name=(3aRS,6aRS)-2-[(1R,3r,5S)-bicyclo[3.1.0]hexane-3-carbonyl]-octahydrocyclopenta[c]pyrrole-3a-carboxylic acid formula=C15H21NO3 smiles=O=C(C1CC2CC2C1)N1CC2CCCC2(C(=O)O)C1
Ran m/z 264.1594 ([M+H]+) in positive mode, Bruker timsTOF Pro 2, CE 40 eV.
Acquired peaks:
  [77.039,8] = C6H5+
  [79.055,31] = C6H7+
  [81.070,100] = C6H9+
  [91.055,7] = C7H7+
  [93.070,13] = C7H9+
  [108.081,2] = C7H10N+
  [110.097,97] = C7H12N+
  [138.092,25] = C8H12NO+
  [154.087,5] = C8H12NO2+
  [156.102,11] = C8H14NO2+
CCS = 158.7
